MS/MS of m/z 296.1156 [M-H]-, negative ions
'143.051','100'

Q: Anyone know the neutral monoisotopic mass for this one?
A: 297.1226
Q: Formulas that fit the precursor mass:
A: C15H15N5O2 (+1.0 ppm), C15H23NOS2 (+2.6 ppm), C9H17F2N5O4 (-6.7 ppm), C9H20ClN5O4 (+8.4 ppm); 25 CHNOPSFCl formulas within 10 ppm
Q: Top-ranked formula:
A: C15H15N5O2
Q: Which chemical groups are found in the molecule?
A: amide; benzene ring
Q: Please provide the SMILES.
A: O=C(Cn1cnnn1)NCCOc1cccc2ccccc12
Q: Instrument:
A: Bruker timsTOF Pro 2
Q: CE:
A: 20 eV
Q: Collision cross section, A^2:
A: 184.0
